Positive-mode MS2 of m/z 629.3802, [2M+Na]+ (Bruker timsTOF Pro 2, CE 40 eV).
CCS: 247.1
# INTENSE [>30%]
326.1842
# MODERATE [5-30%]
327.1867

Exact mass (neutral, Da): 303.1947. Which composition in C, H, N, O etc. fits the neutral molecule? C17H25N3O2. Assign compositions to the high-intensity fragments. 326.1842 C17H25N3NaO2+.
